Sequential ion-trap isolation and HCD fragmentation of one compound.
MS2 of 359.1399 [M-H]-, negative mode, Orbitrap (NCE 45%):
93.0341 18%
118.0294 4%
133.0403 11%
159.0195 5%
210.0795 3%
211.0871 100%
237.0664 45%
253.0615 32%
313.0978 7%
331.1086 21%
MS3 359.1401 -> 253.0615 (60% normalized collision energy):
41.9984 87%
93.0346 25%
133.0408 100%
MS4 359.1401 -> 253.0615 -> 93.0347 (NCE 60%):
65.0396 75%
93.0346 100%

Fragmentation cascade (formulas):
C22H19N2O3- -(C8H10)-> C14H9N2O3- -(C8H4N2O2)-> C6H5O-
What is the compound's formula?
C22H20N2O3
SMILES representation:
CCOc1ccccc1C(=O)Nc1cccc(NC(=O)c2ccccc2)c1
